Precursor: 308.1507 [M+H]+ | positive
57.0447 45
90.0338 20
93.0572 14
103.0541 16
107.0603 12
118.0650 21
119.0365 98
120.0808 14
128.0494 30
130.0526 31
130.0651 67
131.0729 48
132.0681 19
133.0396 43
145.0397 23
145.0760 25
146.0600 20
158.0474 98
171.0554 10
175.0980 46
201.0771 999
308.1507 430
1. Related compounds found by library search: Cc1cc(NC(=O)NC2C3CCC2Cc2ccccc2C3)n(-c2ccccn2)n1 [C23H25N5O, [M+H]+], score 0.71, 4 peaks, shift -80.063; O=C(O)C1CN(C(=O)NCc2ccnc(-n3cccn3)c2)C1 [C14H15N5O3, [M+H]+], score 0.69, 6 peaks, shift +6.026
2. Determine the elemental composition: C17H17N5O
3. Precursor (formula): C17H18N5O+
4. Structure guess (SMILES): Cc1cn(-c2ccc(NC(=O)Nc3ccccc3C)cc2)nn1
5. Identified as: DDX3-IN-1
6. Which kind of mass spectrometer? Orbitrap ID-X
7. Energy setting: stepped or merged NCE 20/30/60
